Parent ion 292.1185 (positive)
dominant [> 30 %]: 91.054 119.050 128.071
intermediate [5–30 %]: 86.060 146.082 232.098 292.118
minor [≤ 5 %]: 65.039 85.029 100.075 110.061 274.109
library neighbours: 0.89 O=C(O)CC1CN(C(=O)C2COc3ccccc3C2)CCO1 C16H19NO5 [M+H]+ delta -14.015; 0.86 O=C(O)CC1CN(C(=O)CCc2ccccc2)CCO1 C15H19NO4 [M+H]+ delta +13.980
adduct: [M+H]+
neutral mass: 291.1107
candidate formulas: C15H17NO5 (+1.9 ppm), C8H15ClFN9 (-3.7 ppm), C10H18ClF4N3 (-4.5 ppm), C10H17F4NO4 (+6.4 ppm), C16H18FNOS (+6.6 ppm); 28 CHNOPSFCl formulas within 10 ppm
formula: C15H17NO5
smiles: O=C(O)CC1CN(C(=O)C2COc3ccccc32)CCO1
name: 2-[4-(2,3-dihydro-1-benzofuran-3-carbonyl)morpholin-2-yl]acetic acid
instrument: Bruker timsTOF Pro 2
collision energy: 20/40/60 eV combined
ccs: 162.6
